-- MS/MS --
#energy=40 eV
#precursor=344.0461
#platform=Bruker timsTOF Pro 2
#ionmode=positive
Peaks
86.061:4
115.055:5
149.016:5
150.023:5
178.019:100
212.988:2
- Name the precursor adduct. [M+H]+
- Give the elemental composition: C15H15Cl2NO4
- Please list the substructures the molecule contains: carboxylic acid, amide, benzene ring, morpholine, aryl chloride
- Enter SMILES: O=C(O)C1COCCN1C(=O)C1CC1c1cccc(Cl)c1Cl
